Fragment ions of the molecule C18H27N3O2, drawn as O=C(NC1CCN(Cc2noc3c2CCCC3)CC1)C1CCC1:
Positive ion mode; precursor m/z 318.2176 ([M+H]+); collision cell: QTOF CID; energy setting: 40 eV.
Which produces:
dominant [over 30%]: 96.0818 [C6H10N+] / 113.1082 [C6H13N2+] / 152.1080 [C9H14NO+] / 195.1500 [C11H19N2O+] / 219.1499 [C13H19N2O+]
intermediate [5 to 30%]: 70.0667 [C4H8N+] / 165.1028 [C9H13N2O+] / 166.1236 [C10H16NO+]
CCS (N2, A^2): 181.2
